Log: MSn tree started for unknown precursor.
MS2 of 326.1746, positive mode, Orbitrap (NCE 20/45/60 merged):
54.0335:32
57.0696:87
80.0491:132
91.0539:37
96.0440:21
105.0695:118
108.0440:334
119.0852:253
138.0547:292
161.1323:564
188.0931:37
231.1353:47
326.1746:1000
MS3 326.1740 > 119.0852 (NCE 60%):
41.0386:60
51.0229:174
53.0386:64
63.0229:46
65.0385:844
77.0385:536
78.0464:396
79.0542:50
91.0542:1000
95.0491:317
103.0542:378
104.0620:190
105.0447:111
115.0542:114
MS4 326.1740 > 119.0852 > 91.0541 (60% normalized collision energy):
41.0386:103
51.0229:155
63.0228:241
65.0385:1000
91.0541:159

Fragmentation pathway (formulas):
C20H24NO3+ -(C11H13NO3)-> C9H11+ -(C2H4)-> C7H7+
- Which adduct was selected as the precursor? [M+H]+
- What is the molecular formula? C20H23NO3
- SMILES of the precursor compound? CC(C)Cc1ccc(C(C)C(=O)Nc2ccc3c(c2)OCO3)cc1
